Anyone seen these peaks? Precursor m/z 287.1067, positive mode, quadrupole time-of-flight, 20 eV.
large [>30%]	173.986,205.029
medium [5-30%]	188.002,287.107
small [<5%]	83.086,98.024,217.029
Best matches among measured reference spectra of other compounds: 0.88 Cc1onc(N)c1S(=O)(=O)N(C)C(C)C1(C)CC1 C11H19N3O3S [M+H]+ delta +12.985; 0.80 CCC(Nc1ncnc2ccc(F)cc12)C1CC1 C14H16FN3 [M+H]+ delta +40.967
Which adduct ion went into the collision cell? [M+H]+
Assigned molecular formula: C12H18N2O4S
Annotated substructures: amide; sulfonamide; furan
SMILES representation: CNS(=O)(=O)c1ccc(C(=O)NCC2(C)CCC2)o1
Compound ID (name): N-[(1-methylcyclobutyl)methyl]-5-(methylsulfamoyl)furan-2-carboxamide
